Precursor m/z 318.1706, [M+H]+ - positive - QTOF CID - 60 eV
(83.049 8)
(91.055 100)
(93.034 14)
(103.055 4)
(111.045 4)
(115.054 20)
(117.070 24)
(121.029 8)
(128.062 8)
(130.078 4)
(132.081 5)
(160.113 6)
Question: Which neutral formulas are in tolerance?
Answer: C15H24FNO5 (-1.7 ppm), C18H23NO4 (+1.9 ppm), C16H25F2NOS (+2.6 ppm), C16H28FNS2 (-4.4 ppm), C11H20FN7O3 (+6.8 ppm); 26 CHNOPSFCl formulas within 10 ppm
Question: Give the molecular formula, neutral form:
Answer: C18H23NO4
Question: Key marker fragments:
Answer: 91.055 = benzyl/tropylium
Question: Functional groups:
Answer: amide; alcohol; benzene ring; pyrrolidine
Question: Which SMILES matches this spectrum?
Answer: O=C(C1=CC(O)C(O)C(O)C1)N1CCCC1Cc1ccccc1
